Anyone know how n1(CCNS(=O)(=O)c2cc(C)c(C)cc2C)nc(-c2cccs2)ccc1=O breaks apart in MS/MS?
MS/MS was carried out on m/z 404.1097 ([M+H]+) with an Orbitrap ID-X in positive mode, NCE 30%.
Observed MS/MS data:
205.0429 <100.0>
204.0589 <60.0>
284.0162 <23.0>
167.0522 <20.2>
147.0914 <12.9>
137.0957 <10.0>
139.0573 <9.5>
183.0474 <6.2>
119.0852 <5.7>
191.0272 <4.1>
404.1094 <3.0>
179.0270 <2.7>
226.0904 <2.2>
